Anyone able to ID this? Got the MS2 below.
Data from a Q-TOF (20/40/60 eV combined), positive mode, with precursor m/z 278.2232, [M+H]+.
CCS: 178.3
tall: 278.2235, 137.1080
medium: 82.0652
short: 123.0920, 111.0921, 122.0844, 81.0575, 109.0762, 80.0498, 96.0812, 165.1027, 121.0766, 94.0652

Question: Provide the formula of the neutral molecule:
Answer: C16H27N3O
Question: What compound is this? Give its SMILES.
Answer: Cc1nn(C)c(C)c1C(C)C(=O)NCCC1CCCC1
